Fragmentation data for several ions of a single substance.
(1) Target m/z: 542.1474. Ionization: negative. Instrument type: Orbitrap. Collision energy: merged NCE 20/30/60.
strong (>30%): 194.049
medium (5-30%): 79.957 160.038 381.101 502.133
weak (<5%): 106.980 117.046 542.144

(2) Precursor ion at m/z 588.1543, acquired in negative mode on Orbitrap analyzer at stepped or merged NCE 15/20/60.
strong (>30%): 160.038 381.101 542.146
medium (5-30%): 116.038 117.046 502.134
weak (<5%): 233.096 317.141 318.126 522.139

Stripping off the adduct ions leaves 543.1547 from 542.1474 as [M-H]-; 543.1561 from 588.1543 as [M+HCOO]-.
What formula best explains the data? C26H24F3N5O3S. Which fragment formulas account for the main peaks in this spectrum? from the [M-H]- precursor, 502.133 C26H21FN5O3S-, 160.038 C7H5F3N-, 79.957 O3S-. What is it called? PTUPB. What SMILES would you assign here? NS(=O)(=O)c1ccc(-n2nc(CCCNC(=O)Nc3ccc(C(F)(F)F)cc3)cc2-c2ccccc2)cc1.
